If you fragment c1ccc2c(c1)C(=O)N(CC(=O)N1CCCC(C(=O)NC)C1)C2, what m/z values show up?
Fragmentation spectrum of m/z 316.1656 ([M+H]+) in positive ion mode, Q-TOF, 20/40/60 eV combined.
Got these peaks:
low (≤ 5 %): 119.050 | mid (5–30 %): 91.055, 143.119, 174.056, 316.167 | high (> 30 %): 146.061
